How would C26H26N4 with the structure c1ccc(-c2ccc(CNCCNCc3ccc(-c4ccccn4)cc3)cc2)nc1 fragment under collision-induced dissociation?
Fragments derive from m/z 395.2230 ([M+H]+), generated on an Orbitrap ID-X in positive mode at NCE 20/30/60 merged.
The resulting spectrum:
{395.2233, 0.054}(C26H27N4+) {226.1342, 0.022}(C14H16N3+) {211.1232, 0.167}(C14H15N2+) {185.1075, 0.083}(C12H13N2+) {169.0885, 0.024}(C12H11N+) {168.0808, 1.000}(C12H10N+) {167.0731, 0.103}(C12H9N+)
